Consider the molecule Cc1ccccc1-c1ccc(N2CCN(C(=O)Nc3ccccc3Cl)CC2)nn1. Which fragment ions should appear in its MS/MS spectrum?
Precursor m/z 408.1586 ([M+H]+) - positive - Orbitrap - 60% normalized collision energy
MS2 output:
mass/charge	I	annotation
44.049	13.7	C2H6N+
70.065	19.3	C4H8N+
83.060	23.6	C4H7N2+
136.087	16.0	C7H10N3+
144.081	7.5
154.065	8.5	C11H8N+
169.076	15.0	C11H9N2+
171.092	11.1	C11H11N2+
185.107	9.5
186.103	10.8	C11H12N3+
210.103	13.3	C13H12N3+
212.118	100.0	C13H14N3+
238.134	28.6	C15H16N3+
253.109	26.5	C14H13N4O+
255.161	65.3	C15H19N4+
281.140	16.5	C16H17N4O+
